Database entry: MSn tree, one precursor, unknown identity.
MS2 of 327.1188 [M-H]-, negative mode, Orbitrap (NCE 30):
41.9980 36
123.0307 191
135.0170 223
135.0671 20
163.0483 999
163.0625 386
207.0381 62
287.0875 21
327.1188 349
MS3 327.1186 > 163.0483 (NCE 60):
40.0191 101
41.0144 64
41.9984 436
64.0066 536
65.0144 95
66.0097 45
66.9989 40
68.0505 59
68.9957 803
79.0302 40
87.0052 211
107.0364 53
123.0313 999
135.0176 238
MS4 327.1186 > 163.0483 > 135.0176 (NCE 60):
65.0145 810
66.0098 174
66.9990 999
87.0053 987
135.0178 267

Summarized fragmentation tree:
C13H14F3N6O- -(C7H8N4O)-> C6H6F3N2- -(C2H4)-> C4H2F3N2-
Identify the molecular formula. C13H15F3N6O. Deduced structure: CCn1cc(C(=O)Nc2nnc(C)n2C2CC2)c(C(F)(F)F)n1.
